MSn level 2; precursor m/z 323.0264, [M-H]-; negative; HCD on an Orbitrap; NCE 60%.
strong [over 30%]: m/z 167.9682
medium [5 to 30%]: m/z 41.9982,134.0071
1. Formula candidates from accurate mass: C14H13ClN2O3S (+0.4 ppm), C11H17Cl2F3OS (+2.3 ppm), C11H11ClF6O2 (-4.6 ppm); 57 CHNOPSFCl formulas within 5 ppm
2. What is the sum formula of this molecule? C14H13ClN2O3S
3. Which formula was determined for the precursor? C14H12ClN2O3S-
4. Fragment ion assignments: 167.9682 C7H3ClNS-, 134.0071 C7H4NS-, 41.9982 CNO-
5. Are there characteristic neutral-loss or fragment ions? 41.9982 = cyanate
6. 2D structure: C1CCCC(C(=O)O)N1C(=O)c1sc2ncccc2c1Cl
